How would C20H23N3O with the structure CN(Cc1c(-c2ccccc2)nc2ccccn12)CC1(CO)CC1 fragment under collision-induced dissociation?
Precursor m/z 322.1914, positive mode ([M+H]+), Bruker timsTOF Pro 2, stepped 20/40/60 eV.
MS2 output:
mz,intensity
322.194,100
195.093,79
207.093,10
128.108,8
91.055,2
Ion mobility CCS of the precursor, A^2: 177.7
